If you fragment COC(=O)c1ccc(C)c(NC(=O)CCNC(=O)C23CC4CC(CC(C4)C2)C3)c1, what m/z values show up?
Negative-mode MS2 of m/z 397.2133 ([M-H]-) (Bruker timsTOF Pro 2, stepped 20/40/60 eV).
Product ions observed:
105.0589 14 C7H7N-
149.0483 16 C8H7NO2-
164.0717 61 C9H10NO2-
178.1239 11 C11H16NO-
200.0715 2 C12H10NO2-
218.0825 14 C12H12NO3-
397.2143 100 C23H29N2O4-
CCS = 203.0
